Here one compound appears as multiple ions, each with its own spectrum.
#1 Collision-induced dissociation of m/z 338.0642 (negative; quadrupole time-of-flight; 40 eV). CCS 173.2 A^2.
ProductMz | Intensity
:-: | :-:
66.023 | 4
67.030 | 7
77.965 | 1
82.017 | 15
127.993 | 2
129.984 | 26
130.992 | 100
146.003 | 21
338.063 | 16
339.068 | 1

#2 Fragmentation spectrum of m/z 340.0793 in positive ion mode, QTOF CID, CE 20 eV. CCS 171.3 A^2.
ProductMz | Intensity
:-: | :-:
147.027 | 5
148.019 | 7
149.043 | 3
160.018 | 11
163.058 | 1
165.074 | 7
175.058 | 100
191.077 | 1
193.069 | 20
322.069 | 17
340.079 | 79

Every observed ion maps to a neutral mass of 339.0715 from 338.0642 as [M-H]-; 339.0720 from 340.0793 as [M+H]+.
1. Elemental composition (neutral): C14H17N3O3S2
2. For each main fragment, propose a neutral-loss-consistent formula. from the [M-H]- precursor, 146.003 C3H4N3O2S-, 130.992 C3H3N2O2S-, 129.984 C3H2N2O2S-, 67.030 C3H3N2-, 66.023 C3H2N2-
3. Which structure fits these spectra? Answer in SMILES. O=S(=O)(c1ncc[nH]1)N1CCC2(CC1)OCCc1ccsc12
